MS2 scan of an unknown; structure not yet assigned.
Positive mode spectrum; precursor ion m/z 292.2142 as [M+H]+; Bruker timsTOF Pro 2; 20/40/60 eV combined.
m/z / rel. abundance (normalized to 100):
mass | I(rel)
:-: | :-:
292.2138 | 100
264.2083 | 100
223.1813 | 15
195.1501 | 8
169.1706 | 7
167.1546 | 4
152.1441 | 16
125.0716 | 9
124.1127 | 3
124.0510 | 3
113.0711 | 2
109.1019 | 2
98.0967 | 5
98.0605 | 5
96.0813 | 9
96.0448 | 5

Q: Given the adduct [M+H]+, what is the neutral mass? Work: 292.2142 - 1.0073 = 291.2069 Da.
Even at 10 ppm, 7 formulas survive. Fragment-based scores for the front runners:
C12H26FN5O2 -0.4 ppm, 87%
C13H30N3O2P -2.2 ppm, 28%
C14H30ClN3O -2.8 ppm, 6%
C15H25N5O +3.5 ppm, 100%
C12H29N5OS -8.1 ppm, 28%
The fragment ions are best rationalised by C15H25N5O (delta +3.5 ppm, RDBE 6).
Fragment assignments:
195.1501 C11H19N2O+, loss of C4H7N3
169.1706 C10H21N2+, loss of C5H5N3O
152.1441 C10H18N+, loss of C5H8N4O
98.0967 C6H12N+, loss of C9H14N4O
98.0605 C5H8NO+, loss of C10H18N4
96.0813 C6H10N+, loss of C9H16N4O
96.0448 C5H6NO+, loss of C10H20N4
Compound: CN1CCC(C2CCN(C(=O)Cc3cnnn3C)C2)CC1; Formula: C15H25N5O
